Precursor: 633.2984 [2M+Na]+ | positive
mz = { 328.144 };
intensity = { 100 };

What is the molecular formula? C16H20FN3O2
MS2 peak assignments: 328.144 C16H20FN3NaO2+
Instrument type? Bruker timsTOF Pro 2
Which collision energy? 20 eV
CCS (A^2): 243.2
